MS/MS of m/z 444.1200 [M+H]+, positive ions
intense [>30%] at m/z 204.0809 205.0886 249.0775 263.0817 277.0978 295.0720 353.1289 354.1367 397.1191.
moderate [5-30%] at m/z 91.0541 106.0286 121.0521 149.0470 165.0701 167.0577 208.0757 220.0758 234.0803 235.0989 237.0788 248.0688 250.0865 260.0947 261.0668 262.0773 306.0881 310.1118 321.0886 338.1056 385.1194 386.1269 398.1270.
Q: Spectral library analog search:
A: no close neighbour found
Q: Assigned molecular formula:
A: C24H17N3O6
Q: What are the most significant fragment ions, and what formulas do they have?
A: 354.1367 C23H18N2O2+; 353.1289 C23H17N2O2+; 295.0720 C16H11N2O4+; 277.0978 C17H13N2O2+; 263.0817 C16H11N2O2+
Q: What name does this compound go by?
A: QNZ46
Q: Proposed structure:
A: COc1ccc2nc(C=Cc3cccc([N+](=O)[O-])c3)n(-c3ccc(C(=O)O)cc3)c(=O)c2c1
Q: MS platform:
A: Orbitrap ID-X
Q: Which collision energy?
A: NCE 60%
